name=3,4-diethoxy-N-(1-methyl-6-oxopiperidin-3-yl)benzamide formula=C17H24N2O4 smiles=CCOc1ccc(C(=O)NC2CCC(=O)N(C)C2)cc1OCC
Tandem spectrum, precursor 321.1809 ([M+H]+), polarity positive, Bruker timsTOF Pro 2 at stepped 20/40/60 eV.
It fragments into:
# m/e|Abund|assignment
81.0338|0.10|C5H5O+
107.0133|0.02|C6H3O2+
109.0292|0.24|C6H5O2+
137.0243|0.58|
165.0555|0.42|C9H9O3+
193.0867|1.00|C11H13O3+
290.1383|0.03|C16H20NO4+
321.1811|0.09|C17H25N2O4+
CCS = 185.8
